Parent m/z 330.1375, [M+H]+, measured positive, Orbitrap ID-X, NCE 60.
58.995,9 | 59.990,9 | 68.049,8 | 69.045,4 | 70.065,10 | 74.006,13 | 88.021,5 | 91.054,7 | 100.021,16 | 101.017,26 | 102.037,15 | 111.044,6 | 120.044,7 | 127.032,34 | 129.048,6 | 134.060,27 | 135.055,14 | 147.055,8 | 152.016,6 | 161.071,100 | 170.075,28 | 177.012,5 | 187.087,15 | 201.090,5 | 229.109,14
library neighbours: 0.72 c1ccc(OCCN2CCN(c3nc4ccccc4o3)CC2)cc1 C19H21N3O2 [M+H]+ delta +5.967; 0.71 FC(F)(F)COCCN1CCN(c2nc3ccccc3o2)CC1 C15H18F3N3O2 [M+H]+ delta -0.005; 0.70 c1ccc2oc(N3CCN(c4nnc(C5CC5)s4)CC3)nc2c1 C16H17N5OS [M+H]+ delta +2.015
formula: C16H19N5OS
smiles: C1CN(c2nc3ccccc3o2)CCN1c1nc(C(C)C)ns1
